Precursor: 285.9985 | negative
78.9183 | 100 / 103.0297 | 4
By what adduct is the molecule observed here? [M-H]-
Which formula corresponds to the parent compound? C13H10BrN3
Signature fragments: 78.9183 = bromide
Groups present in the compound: nitrile, benzene ring, pyridine, aryl bromide
Molecular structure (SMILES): N#Cc1ccc(NCc2cccc(Br)c2)cn1
Compound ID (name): 5-[(3-Bromophenyl)methylamino]pyridine-2-carbonitrile
Which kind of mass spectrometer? Orbitrap ID-X
Which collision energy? NCE 60
